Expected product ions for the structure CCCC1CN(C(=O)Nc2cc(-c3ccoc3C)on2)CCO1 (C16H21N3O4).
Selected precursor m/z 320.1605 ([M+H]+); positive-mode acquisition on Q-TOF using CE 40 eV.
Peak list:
69.070 17 C5H9+
70.029 78 C3H4NO+
74.060 18 C3H8NO+
88.040 13 C3H6NO2+
109.029 100 C6H5O2+
120.045 47 C7H6NO+
124.051 16 C5H6N3O+
130.123 68 C7H16NO+
135.056 57 C7H7N2O+
136.040 16 C7H6NO2+
163.050 18 C8H7N2O2+
191.046 68 C9H7N2O3+
Collision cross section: 182.2
